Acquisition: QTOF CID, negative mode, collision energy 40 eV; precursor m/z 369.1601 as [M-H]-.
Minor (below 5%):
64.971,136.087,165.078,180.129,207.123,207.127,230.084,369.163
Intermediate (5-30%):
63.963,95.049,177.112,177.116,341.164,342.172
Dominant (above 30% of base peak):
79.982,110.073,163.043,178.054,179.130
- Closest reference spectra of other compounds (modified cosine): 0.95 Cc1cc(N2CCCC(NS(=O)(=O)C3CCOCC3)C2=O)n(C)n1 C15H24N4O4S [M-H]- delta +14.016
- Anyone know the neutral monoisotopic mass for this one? 370.1675
- What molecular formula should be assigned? C16H26N4O4S
- Molecular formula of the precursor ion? C16H25N4O4S-
- What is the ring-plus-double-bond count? 6
- What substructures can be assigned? lactam, sulfonamide, pyrazole
- Connectivity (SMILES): Cc1cc(N2CCCC(NS(=O)(=O)CCC3CCCO3)C2=O)n(C)n1
